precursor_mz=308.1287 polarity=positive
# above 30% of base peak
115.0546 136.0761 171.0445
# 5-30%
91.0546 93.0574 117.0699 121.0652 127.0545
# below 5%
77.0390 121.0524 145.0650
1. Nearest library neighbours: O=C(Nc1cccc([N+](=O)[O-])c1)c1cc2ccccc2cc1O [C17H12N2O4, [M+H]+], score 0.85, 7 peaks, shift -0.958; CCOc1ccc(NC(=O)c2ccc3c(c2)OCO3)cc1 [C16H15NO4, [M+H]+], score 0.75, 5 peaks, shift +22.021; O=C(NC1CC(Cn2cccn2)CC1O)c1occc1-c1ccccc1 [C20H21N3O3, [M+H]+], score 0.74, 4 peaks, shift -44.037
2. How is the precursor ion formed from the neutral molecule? [M+H]+
3. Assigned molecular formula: C19H17NO3
4. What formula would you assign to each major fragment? 171.0445 C11H7O2+, 136.0761 C8H10NO+, 115.0546 C9H7+
5. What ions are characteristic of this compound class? 77.0390 = phenyl
6. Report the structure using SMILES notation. COc1ccc(NC(=O)c2ccc(-c3ccccc3)o2)c(C)c1
7. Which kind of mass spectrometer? Bruker timsTOF Pro 2
8. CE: 40 eV
9. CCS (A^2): 176.8
